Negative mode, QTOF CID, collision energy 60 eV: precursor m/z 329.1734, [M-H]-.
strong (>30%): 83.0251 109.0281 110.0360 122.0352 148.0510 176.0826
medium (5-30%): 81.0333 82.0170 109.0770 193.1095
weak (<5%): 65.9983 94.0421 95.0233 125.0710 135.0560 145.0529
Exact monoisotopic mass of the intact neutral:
330.1804
The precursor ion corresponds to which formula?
C16H21N6O2-
Propose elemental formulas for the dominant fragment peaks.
176.0826 C9H10N3O-, 148.0510 C7H6N3O-, 122.0352 C5H4N3O-, 110.0360 C4H4N3O-, 81.0333 C5H5O-
Deduce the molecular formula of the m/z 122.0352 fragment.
C5H4N3O-
The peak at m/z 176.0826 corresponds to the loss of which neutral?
C7H11N3O
What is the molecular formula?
C16H22N6O2
Unsaturation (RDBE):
9
Which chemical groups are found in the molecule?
amide, aniline nitrogen, piperidine, pyrazole
What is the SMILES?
CCCn1cc(C(=O)NC2CCCN(c3ncc[nH]c3=O)C2)cn1
